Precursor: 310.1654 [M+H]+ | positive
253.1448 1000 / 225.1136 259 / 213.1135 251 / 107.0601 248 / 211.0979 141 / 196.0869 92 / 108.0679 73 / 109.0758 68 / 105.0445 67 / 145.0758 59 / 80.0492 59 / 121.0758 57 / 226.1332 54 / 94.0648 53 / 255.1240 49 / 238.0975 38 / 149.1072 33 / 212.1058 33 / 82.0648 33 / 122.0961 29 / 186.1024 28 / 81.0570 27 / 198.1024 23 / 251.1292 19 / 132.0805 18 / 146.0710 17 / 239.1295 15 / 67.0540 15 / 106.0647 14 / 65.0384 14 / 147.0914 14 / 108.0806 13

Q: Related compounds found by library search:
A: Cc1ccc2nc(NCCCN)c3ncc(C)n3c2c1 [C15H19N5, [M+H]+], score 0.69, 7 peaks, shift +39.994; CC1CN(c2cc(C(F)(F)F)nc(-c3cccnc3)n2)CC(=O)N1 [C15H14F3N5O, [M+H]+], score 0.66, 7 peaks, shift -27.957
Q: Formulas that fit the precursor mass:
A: C9H23N7O3S (-0.6 ppm), C17H19N5O (-2.7 ppm), C14H28FNOS2 (-4.9 ppm); 12 CHNOPSFCl formulas within 5 ppm
Q: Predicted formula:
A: C17H19N5O
Q: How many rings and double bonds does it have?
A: 11
Q: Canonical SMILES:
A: C1C(C)=NOC1CNc1nc(-c2cccnc2)nc2c1CCC2
Q: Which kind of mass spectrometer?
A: Orbitrap ID-X
Q: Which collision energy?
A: NCE 60
